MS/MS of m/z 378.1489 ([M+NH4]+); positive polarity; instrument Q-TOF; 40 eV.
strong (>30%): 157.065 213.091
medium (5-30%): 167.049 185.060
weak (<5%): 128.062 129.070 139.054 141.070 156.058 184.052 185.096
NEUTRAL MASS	360.1144
PRECURSOR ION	C18H24N3O4S+
FRAGMENTS	213.091 C14H13O2+, 185.096 C13H13O+, 185.060 C12H9O2+, 167.049 C12H7O+, 157.065 C11H9O+
FORMULA	C18H20N2O4S
RDBE	10
GROUPS	nitrile; sulfonamide; benzene ring
SMILES	CCOc1ccc(Oc2ccc(S(=O)(=O)NC(C)CC#N)cc2)cc1
